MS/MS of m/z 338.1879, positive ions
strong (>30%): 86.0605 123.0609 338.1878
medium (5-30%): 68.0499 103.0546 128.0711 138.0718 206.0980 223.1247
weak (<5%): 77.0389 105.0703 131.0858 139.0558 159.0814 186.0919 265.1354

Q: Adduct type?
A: [M+H]+
Q: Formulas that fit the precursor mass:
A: C17H24FN3O3 (+1.3 ppm), C15H29FNO4P (-3.6 ppm), C12H25ClFN7O (+3.9 ppm), C11H25FN7O2P (+4.4 ppm); 28 CHNOPSFCl formulas within 10 ppm
Q: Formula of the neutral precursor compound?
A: C17H24FN3O3
Q: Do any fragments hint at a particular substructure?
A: 77.0389 = phenyl
Q: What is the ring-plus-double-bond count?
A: 7
Q: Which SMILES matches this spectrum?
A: CC(=O)N1CC(O)CC1C(=O)NCc1ccc(F)c(CN(C)C)c1
Q: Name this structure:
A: (2R,4R)-1-acetyl-N-({3-[(dimethylamino)methyl]-4-fluorophenyl}methyl)-4-hydroxypyrrolidine-2-carboxamide
Q: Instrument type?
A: Bruker timsTOF Pro 2
Q: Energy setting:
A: stepped 20/40/60 eV
Q: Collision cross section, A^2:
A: 173.5
